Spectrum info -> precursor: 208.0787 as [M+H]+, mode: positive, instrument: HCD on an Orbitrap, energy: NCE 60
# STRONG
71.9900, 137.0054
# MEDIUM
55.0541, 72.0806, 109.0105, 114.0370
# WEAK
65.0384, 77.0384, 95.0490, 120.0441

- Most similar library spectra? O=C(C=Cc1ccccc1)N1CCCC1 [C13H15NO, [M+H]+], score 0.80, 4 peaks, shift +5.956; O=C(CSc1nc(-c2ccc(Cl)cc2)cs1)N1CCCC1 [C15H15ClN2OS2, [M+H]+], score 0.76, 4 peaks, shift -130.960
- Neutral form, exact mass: 207.0718
- Formulas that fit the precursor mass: C11H13NOS (-1.7 ppm), C8H11F2NO3 (+3.5 ppm)
- Formula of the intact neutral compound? C11H13NOS
- Determine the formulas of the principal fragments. 137.0054 C7H5OS+; 109.0105 C6H5S+; 71.9900 C2H2NS+
- Loss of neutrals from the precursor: C4H9N (pyrrolidine) to 137.0054
- Unsaturation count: 6
- Structural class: Benzenoids > Phenols > 1-hydroxy-4-unsubstituted benzenoids
- Functional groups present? phenol; benzene ring; pyrrolidine
- Structure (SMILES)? Oc1ccccc1C(=S)N1CCCC1
- Substance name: K-Ras-IN-1
